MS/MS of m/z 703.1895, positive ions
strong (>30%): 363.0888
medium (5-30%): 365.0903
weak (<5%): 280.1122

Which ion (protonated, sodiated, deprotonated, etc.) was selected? [2M+Na]+. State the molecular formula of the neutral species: C17H16N4O2S. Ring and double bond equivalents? 12. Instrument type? Bruker timsTOF Pro 2. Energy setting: 40 eV. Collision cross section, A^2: 264.9.
